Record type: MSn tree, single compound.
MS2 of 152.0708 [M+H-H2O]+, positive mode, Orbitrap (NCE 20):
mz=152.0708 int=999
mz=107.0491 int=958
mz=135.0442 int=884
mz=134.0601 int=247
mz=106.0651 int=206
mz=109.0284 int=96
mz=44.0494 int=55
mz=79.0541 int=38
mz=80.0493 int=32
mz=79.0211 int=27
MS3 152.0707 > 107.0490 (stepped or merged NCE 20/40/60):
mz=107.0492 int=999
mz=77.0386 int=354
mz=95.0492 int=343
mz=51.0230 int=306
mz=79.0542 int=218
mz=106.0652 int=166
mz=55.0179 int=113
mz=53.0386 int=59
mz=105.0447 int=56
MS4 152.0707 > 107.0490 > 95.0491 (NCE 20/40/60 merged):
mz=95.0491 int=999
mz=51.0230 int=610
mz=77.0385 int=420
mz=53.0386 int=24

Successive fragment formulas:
C8H10NO2+ -(CH3NO)-> C7H7O+ -(C)-> C6H7O+
1. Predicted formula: C8H11NO3
2. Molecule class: Benzenediols
3. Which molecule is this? norepinephrine
4. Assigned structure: NCC(O)c1ccc(O)c(O)c1
